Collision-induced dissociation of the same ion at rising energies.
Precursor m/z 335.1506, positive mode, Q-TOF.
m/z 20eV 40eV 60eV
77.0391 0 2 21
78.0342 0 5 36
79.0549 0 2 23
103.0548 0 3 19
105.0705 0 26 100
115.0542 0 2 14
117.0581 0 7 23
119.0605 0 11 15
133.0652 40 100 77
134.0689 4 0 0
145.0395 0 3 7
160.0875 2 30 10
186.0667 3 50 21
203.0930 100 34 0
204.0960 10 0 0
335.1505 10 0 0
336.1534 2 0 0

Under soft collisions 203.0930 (C10H11N4O+) leads; under hard collisions 105.0705 (C8H9+) leads.
{"adduct": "[M+H]+", "formula": "C19H18N4O2", "smiles": "Cc1c(C(=O)NC2CCc3c(O)cccc32)cnn1-c1ccccn1", "name": "N-(4-hydroxy-2,3-dihydro-1H-inden-1-yl)-5-methyl-1-(pyridin-2-yl)-1H-pyrazole-4-carboxamide"}
